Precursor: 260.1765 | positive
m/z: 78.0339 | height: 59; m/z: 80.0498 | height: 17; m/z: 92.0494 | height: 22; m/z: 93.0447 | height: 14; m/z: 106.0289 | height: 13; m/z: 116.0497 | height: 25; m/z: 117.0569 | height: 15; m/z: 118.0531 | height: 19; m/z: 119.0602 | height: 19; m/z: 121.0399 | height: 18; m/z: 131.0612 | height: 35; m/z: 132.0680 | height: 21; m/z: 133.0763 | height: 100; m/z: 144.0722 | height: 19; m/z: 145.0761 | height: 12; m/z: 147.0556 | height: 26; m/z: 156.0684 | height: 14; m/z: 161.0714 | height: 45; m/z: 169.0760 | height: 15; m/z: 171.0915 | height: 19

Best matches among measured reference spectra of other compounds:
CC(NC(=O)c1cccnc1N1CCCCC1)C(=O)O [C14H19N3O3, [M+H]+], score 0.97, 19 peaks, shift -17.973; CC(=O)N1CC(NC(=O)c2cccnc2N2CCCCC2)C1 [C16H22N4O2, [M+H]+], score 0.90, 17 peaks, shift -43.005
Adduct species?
[M+H]+
What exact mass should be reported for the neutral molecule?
259.1685
Candidate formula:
C15H21N3O
Top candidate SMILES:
C1CCCCN1c1ncccc1C(=O)N1CC(C)C1
Instrument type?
Bruker timsTOF Pro 2
Energy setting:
60 eV
Collision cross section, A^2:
159.0
